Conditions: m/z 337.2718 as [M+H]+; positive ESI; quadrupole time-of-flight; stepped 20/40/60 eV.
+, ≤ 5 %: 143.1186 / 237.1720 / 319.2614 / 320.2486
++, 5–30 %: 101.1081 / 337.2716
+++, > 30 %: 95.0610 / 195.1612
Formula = C17H32N6O
Groups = primary amine, tertiary amine, urea, pyrazole
Smiles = C1CCN(Cc2cnn(C)c2)CCN1C(=O)NC(CN)CC(C)C
